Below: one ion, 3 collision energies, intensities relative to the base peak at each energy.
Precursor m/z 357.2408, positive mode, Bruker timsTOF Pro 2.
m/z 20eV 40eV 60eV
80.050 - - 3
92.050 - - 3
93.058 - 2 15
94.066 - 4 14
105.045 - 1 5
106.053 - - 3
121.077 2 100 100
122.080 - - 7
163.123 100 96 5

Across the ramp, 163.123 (C10H15N2+) is the base peak at the low end and 121.077 (C7H9N2+) at the high end.
Adduct: [M+H]+
Formula: C19H28N6O
Smiles: c1(N(C)C(C)C)ccc(CNCC2CCn3ncc(C(N)=O)c3C2)cn1
